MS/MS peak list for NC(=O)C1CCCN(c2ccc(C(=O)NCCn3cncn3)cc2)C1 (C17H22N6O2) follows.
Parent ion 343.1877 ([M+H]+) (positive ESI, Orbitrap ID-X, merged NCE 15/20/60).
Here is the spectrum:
# s, > 30 %
231.1130 [C13H15N2O2+], 274.1553 [C15H20N3O2+]
# m, 5–30 %
158.0967 [C11H12N+], 159.1045 [C11H13N+], 186.0917 [C12H12NO+], 201.1026 [C12H13N2O+], 229.1341 [C14H17N2O+], 343.1872 [C17H23N6O2+]
# w, ≤ 5 %
132.0809 [C9H10N+], 173.0713 [C10H9N2O+], 189.1025 [C11H13N2O+], 258.1353 [C13H16N5O+]
